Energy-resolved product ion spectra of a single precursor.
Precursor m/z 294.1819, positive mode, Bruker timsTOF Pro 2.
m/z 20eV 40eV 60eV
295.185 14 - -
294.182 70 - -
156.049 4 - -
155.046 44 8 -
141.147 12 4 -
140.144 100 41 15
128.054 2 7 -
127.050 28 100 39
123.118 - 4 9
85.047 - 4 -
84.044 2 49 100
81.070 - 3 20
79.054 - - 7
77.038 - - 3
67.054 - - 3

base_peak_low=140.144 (C9H18N+); base_peak_high=84.044 (C4H6NO+)
{"adduct": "[M+H]+", "fragments": "155.046 C6H7N2O3+, 140.144 C9H18N+, 127.050 C5H7N2O2+, 84.044 C4H6NO+, 81.070 C6H9+", "formula": "C15H23N3O3", "smiles": "C1(=O)CCN(CC(=O)N2CC(C)(C)C3CCCC32)C(=O)N1"}
